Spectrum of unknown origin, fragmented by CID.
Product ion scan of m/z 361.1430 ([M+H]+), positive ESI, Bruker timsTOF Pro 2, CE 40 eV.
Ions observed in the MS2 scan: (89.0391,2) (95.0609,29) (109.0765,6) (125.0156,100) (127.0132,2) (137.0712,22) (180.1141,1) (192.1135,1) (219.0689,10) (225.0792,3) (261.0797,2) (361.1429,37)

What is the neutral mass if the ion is [M+H]+? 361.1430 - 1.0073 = 360.1357 Da.
The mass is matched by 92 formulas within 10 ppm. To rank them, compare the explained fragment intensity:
C13H18F2N6O4 -0.1 ppm, 100%
C15H24N2O6S +0.6 ppm, 100%
C18H21ClN4O2 +1.2 ppm, 100%
C17H21N4O3P +1.7 ppm, 100%
No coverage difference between C18H21ClN4O2 and C13H18F2N6O4 was observed; formula = C18H21ClN4O2 (+1.2 ppm, RDBE 10).
The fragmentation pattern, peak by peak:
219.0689 C12H12ClN2+, loss of C6H10N2O2
137.0712 C7H9N2O+, loss of C11H13ClN2O
125.0156 C7H6Cl+, loss of C11H16N4O2; chlorobenzyl
109.0765 C6H9N2+, loss of C12H13ClN2O2
95.0609 C5H7N2+, loss of C13H15ClN2O2
The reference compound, Cn1cncc1CCC(=O)N1CCN(Cc2ccc(Cl)cc2)C(=O)C1, has the formula C18H21ClN4O2.
